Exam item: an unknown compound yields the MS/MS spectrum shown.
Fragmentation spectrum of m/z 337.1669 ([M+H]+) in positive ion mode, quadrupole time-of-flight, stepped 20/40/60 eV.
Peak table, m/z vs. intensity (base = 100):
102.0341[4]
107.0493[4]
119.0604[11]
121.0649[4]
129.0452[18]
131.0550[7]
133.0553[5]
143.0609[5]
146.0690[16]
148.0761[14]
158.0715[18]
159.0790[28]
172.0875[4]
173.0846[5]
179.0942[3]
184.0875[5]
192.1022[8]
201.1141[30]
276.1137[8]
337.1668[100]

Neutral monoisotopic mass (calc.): 336.1586. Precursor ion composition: C19H21N4O2+. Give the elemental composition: C19H20N4O2. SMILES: Nc1nc(CN2CCOC(c3cccc(O)c3)C2)nc2ccccc12.
